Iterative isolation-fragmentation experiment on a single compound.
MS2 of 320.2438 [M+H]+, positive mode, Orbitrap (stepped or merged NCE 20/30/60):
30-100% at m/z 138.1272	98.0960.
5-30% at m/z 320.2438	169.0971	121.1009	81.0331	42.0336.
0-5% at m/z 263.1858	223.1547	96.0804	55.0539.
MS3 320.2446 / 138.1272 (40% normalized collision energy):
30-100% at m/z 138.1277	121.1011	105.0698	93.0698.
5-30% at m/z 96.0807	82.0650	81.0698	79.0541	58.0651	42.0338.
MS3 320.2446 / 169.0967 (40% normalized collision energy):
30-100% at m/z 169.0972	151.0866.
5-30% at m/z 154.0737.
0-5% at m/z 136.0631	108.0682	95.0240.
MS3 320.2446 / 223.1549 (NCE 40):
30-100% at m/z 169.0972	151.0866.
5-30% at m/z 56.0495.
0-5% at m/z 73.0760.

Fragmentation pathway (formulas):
C17H30N5O+, minus C8H14N4O gives C9H16N+
C17H30N5O+, minus C6H11N gives C11H19N4O+
- Molecular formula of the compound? C17H29N5O
- Elucidated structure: CC1(C)CC(=NNC(=O)c2cc(C(C)(C)C)[nH]n2)CC(C)(C)N1
- What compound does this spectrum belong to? 3-tert-butyl-N'-(2,2,6,6-tetramethyl-4-piperidinylidene)-1H-pyrazole-5-carbohydrazide
